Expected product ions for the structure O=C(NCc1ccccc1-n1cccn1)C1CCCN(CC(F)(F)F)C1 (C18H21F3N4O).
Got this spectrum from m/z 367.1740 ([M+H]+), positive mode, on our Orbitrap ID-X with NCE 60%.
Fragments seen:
55.054: I = 72 [C4H7+] | 67.054: I = 64 [C5H7+] | 103.054: I = 21 | 110.021: I = 109 [C3H3F3N+] | 112.037: I = 54 [C3H5F3N+] | 117.057: I = 134 | 124.037: I = 25 [C4H5F3N+] | 126.053: I = 52 [C4H7F3N+] | 130.065: I = 563 [C9H8N+] | 138.053: I = 235 [C5H7F3N+] | 156.068: I = 43 [C10H8N2+] | 157.076: I = 991 [C10H9N2+] | 166.084: I = 1000 [C7H11F3N+]
